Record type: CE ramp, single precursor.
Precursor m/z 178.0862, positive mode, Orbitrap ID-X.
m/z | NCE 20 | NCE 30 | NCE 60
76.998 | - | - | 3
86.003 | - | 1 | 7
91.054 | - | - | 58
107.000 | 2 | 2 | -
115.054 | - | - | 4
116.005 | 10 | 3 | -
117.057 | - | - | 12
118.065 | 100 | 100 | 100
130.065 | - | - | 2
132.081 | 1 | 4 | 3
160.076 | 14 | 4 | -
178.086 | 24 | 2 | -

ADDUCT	[M+H]+
FORMULA	C10H11NO2
SMILES	O=C(O)CC1CNc2ccccc21
